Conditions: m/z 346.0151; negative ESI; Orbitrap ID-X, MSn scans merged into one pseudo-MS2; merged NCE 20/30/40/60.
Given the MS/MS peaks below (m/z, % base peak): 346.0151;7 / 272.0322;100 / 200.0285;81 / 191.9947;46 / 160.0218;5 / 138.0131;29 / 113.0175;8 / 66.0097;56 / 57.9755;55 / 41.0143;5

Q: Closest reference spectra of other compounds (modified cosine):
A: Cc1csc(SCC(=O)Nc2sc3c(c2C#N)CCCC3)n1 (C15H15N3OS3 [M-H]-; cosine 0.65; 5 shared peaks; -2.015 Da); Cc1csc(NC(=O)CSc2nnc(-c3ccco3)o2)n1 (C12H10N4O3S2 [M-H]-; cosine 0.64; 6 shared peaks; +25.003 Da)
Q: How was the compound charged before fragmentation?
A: [M-H]-
Q: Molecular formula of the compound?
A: C15H13N3OS3
Q: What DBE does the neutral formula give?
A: 11
Q: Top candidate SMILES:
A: Cc1csc(NC(=O)CSc2nc(-c3ccccc3)cs2)n1
Q: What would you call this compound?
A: N-(4-methyl-1,3-thiazol-2-yl)-2-[(4-phenyl-1,3-thiazol-2-yl)sulfanyl]acetamide
